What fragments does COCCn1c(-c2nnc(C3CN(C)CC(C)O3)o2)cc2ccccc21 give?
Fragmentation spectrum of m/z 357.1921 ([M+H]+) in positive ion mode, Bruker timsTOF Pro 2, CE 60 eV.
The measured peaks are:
- intense: 72.081 [C4H10N+] 86.097 [C5H12N+] 100.076 [C5H10NO+] 114.092 [C6H12NO+] 155.061
- moderate: 70.066 [C4H8N+] 80.050 [C5H6N+] 84.081 [C5H10N+] 96.069 [C5H8N2+] 96.081 [C6H10N+] 99.056 [C4H7N2O+] 115.056 [C9H7+] 128.051 [C9H6N+] 130.065 [C9H8N+] 142.066 [C10H8N+] 157.077 168.070 169.077 170.061
- faint: 117.059 [C8H7N+]
CCS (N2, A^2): 199.6
